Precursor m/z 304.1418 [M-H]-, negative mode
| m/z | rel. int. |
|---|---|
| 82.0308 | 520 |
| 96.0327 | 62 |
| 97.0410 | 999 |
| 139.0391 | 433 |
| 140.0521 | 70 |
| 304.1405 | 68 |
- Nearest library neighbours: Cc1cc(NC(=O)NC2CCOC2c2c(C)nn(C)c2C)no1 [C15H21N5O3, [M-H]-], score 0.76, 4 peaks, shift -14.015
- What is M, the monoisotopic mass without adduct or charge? 305.1488
- what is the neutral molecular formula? C14H19N5O3
- formula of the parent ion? C14H18N5O3-
- From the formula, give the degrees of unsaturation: 8
- Can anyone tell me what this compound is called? 1-[(2R,3S)-2-(1,5-dimethyl-1H-pyrazol-4-yl)oxolan-3-yl]-3-(4-methyl-1,2-oxazol-3-yl)urea
- Can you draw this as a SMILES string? n1(C)ncc(C2OCCC2NC(=O)Nc2nocc2C)c1C
- Which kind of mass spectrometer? Bruker timsTOF Pro 2
- Energy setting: 40 eV
- CCS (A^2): 175.1
